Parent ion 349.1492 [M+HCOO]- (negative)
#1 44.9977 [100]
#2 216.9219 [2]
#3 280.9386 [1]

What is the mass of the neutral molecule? 304.1511. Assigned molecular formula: C13H19F3N4O. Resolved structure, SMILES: C1CC(NC(=O)Cc2cnn(C)c2)CCN1CC(F)(F)F. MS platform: Orbitrap ID-X. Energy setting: NCE 15/20/60 merged.
